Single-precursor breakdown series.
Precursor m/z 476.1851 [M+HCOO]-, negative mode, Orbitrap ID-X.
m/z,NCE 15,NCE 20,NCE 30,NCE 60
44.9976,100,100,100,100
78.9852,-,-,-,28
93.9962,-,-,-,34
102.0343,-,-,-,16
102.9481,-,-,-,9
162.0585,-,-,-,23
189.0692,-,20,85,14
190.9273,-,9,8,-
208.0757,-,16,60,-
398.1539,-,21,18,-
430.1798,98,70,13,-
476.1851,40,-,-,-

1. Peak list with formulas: 430.1798 C22H28N3O4S-; 398.1539 C21H24N3O3S-; 208.0757 C6H14N3O3S-; 102.0343 C7H4N-; 93.9962 CH4NO2S-
2. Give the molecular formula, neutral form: C22H29N3O4S
3. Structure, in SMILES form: COC1(CNC(=O)NC(c2ccccc2)c2ccccc2)CCN(S(C)(=O)=O)CC1
